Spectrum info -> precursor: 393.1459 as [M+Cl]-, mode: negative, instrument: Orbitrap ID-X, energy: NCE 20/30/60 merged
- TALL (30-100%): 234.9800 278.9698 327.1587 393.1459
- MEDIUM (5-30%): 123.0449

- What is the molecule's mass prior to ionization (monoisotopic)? 358.1780
- Which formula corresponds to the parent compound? C21H26O5
- What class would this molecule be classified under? Steroids and steroid derivatives / Hydroxysteroids
- Which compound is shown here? prednisone
- SMILES: CC12C=CC(=O)C=C1CCC1C2C(=O)CC2(C)C1CCC2(O)C(=O)CO
